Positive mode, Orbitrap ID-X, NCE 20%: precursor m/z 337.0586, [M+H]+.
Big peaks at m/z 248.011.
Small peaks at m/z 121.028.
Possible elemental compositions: C15H13ClN2O5 (+0.1 ppm), C12H16O9S (-0.5 ppm), C8H16Cl2F2N6S (+3.3 ppm), C13H17FO5S2 (+3.5 ppm); 56 CHNOPSFCl formulas within 5 ppm. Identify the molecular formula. C15H13ClN2O5. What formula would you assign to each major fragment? 248.011 C12H7ClNO3+. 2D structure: O=C(O)CCNC(=O)c1ccc(NC(=O)c2ccc(Cl)o2)cc1.
